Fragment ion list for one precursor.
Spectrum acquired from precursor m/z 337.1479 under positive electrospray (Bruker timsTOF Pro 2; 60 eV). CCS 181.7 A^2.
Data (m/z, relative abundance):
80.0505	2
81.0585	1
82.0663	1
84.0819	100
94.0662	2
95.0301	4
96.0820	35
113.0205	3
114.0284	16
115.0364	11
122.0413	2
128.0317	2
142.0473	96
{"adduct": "[M+H]+", "formula": "C16H18F2N4O2", "smiles": "Cc1noc(CN2CCCCC2C(=O)Nc2cc(F)cc(F)c2)n1"}
